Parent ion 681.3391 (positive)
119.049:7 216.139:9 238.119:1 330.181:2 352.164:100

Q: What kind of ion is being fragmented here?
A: [2M+Na]+
Q: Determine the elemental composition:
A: C18H23N3O3
Q: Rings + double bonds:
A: 9
Q: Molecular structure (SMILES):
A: O=C(c1cccc(C)c1)N1CCCCCC1c1noc(COC)n1
Q: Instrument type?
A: Bruker timsTOF Pro 2
Q: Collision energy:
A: 40 eV
Q: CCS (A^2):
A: 254.4
